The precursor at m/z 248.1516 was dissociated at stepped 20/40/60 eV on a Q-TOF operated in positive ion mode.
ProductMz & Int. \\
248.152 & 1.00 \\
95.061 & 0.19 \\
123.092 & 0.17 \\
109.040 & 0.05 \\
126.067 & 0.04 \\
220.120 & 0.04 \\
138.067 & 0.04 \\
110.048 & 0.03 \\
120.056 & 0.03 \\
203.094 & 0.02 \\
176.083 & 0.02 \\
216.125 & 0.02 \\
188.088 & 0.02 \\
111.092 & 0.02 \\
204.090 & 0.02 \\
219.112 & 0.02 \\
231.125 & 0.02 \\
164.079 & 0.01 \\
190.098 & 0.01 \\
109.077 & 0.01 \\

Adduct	[M+H]+
Candidate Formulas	C12H17N5O (+4.1 ppm), C12H25NS2 (+6.0 ppm), C9H21N5OS (-9.5 ppm); 8 CHNOPSFCl formulas within 10 ppm
Formula	C12H17N5O
Fragments	220.120 C10H14N5O+, 126.067 C5H8N3O+, 123.092 C7H11N2+, 109.040 C5H5N2O+, 95.061 C5H7N2+
Smiles	CCn1nc(C)c(Nc2nccc(OC)n2)c1C
Name	N-(1-ethyl-3,5-dimethyl-1H-pyrazol-4-yl)-4-methoxypyrimidin-2-amine
